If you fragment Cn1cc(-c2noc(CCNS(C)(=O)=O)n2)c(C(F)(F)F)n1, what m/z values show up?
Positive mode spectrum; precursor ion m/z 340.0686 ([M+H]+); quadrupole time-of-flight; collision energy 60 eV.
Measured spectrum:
strong (>30%): 171.048
medium (5-30%): 156.037 78.985 108.012 134.036 172.033 151.042
weak (<5%): 124.030 76.001 149.047 150.030 225.058
